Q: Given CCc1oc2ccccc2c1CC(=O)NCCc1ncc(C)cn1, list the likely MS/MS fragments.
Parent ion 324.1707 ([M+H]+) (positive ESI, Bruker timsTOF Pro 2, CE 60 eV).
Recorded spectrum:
77.039 3
91.055 23
93.045 8
94.066 7
103.054 3
109.077 17
115.055 8
116.062 8
117.070 4
121.077 100
129.071 5
131.050 19
131.086 7
144.058 12
159.081 15
CCS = 180.6
